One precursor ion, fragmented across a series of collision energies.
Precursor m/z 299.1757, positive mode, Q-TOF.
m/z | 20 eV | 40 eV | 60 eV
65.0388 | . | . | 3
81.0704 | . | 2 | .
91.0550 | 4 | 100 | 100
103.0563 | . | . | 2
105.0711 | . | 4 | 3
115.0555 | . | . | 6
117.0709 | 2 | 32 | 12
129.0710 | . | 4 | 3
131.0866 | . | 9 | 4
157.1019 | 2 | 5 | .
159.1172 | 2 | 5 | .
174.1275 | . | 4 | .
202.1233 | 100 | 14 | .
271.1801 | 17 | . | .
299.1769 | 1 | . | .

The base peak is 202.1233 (C13H16NO+) when the collision energy is low and 91.0550 (C7H7+) when it is high.
Q: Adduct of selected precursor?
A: [M+H-NH3]+
Q: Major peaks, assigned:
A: 271.1801 C17H23N2O+; 202.1233 C13H16NO+; 117.0709 C9H9+; 91.0550 C7H7+
Q: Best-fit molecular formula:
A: C18H25N3O2
Q: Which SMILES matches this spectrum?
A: NC(=O)C1CCCN1C(=O)N1CCC(Cc2ccccc2)CC1
